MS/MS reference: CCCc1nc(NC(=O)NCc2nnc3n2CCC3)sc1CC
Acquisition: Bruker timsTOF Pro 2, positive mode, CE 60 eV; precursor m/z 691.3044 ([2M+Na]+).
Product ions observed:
# HIGH
187.0600
# MID
82.0618; 161.0799
# LOW
123.0715; 188.0579
